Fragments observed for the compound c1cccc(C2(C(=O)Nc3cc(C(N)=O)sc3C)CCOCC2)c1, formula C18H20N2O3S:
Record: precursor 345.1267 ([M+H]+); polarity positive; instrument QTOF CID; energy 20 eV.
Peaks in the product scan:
strong (>30%): 157.044 [C6H9N2OS+] 161.097 [C11H13O+]
medium (5-30%): 131.086 [C10H11+] 143.086 [C11H11+] 345.127 [C18H21N2O3S+]
weak (<5%): 91.056 [C7H7+] 105.071 [C8H9+] 117.071 [C9H9+]
CCS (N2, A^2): 181.5
